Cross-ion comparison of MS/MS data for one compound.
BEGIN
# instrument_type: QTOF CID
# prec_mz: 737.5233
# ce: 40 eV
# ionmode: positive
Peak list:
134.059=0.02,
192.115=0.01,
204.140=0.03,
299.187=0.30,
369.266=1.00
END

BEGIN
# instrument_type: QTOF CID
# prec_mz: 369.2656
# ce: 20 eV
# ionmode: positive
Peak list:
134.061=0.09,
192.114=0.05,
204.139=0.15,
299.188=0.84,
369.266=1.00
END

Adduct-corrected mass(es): 368.2580 from 737.5233 as [2M+H]+; 368.2583 from 369.2656 as [M+H]+.
1. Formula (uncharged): C22H32N4O
2. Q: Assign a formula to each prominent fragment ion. from the [M+H]+ precursor, 299.188 C17H23N4O+; 204.139 C13H18NO+; 192.114 C10H14N3O+; 134.061 C8H8NO+
3. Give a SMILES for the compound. Cc1c(NC(C)C(C)C)cccc1C(=O)N1CCC(c2cnn(C)c2)CC1
